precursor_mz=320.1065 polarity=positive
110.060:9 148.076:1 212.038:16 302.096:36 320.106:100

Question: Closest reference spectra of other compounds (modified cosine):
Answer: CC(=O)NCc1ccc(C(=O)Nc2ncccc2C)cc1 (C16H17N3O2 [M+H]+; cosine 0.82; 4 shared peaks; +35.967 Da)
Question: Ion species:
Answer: [M+H]+
Question: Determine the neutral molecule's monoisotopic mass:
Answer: 319.0991
Question: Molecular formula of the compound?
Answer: C15H17N3O3S
Question: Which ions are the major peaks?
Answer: 302.096 C15H16N3O2S+; 212.038 C9H10NO3S+
Question: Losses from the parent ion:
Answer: H2O (water) to 302.096
Question: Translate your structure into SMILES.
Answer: c1cc(C(=O)NCc2ccccn2)ccc1S(=O)(=O)N(C)C
Question: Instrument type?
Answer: Orbitrap ID-X
Question: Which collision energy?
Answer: NCE 20%
